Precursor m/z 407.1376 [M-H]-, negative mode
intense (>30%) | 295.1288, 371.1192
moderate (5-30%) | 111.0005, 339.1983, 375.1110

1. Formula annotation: C20H25ClN2O5
2. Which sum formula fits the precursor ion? C20H24ClN2O5-
3. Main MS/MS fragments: 375.1110 C19H20ClN2O4-, 295.1288 C14H19N2O5-, 111.0005 C6H4Cl-
4. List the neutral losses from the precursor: CH4O (methanol) to 375.1110
5. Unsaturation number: 9
6. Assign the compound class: Pyridines and derivatives / Hydropyridines
7. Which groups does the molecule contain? ester; methoxy; primary amine; benzene ring; aryl chloride
8. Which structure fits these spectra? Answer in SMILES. CCOC(=O)C1=C(COCCN)NC(C)=C(C(=O)OC)C1c1ccccc1Cl
9. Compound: Levamlodipine
10. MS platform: Orbitrap ID-X
11. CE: NCE 20%
